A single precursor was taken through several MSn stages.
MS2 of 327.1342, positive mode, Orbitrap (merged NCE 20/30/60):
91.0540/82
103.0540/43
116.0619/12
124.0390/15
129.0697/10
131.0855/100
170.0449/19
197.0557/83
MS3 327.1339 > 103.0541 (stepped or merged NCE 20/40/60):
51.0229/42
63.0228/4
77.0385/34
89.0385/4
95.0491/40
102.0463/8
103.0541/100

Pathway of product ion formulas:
C18H19N2O4+ -(C10H12N2O4)-> C8H7+
Which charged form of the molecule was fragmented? [M+H]+. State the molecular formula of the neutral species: C18H18N2O4. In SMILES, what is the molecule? COc1cc(C(=O)O)nc(C(=O)NCC2(c3ccccc3)CC2)c1.
